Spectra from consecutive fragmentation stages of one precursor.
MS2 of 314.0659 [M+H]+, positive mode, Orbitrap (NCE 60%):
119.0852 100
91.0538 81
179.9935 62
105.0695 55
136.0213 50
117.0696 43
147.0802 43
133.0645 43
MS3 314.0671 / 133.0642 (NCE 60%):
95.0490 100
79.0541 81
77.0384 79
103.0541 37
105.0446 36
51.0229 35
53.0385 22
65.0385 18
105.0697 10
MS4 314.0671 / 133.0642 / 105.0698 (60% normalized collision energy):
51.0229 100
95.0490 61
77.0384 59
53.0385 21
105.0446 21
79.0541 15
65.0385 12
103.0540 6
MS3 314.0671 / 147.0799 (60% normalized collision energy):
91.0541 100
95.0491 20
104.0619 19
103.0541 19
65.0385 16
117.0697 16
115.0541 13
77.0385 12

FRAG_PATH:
C17H16NOS2+, minus C8H7NS2 gives C9H9O+, minus CO gives C8H9+
C17H16NOS2+, minus C7H5NS2 gives C10H11O+
1. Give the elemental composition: C17H15NOS2
2. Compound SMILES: c12ccccc1sc(SCC(=O)c1ccc(C)cc1C)n2
3. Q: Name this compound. 2-(1,3-benzothiazol-2-ylsulfanyl)-1-(2,4-dimethylphenyl)ethanone
